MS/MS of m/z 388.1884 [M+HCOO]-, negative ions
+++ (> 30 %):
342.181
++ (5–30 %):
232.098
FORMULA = C19H25N3O3
FRAGMENTS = 342.181 C19H24N3O3-; 232.098 C13H14NO3-
NEUTRAL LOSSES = CH2O2 (formic acid from the adduct) to 342.181
SMILES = C1(C(=O)OCC)=C(C)NC2=C(C(=O)CCC2)C1c1cnn(CC)c1C
INSTRUMENT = Orbitrap ID-X
COLLISION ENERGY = merged NCE 15/20/60
